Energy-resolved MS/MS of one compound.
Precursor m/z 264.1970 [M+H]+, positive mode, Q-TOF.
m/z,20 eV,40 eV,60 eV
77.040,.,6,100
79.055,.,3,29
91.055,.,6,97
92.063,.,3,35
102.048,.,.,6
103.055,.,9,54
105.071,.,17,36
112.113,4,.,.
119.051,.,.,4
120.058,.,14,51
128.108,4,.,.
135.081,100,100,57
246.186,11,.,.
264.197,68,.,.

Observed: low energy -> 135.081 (C9H11O+) base peak; high energy -> 77.040 (C6H5+) base peak.
FRAGMENTS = 246.186 C16H24NO+, 135.081 C9H11O+, 120.058 C8H8O+, 105.071 C8H9+, 103.055 C8H7+, 92.063 C7H8+, 91.055 C7H7+, 79.055 C6H7+
FORMULA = C16H25NO2
SMILES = CCC1(O)CCN(Cc2ccc(C)c(OC)c2)CC1
NAME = 4-ethyl-1-[(3-methoxy-4-methylphenyl)methyl]piperidin-4-ol
